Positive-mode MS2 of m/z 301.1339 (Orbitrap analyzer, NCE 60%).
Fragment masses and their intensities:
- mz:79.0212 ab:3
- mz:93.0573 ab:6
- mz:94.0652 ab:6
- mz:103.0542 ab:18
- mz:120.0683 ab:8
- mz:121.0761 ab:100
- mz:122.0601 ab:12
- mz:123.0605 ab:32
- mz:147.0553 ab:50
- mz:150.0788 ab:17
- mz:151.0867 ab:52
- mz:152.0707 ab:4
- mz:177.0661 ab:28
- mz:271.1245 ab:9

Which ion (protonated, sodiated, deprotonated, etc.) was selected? [M+H]+. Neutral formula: C17H17FN2O2. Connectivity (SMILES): CC(C(=O)Nc1cnc2c(c1)COCC2)c1cccc(F)c1.
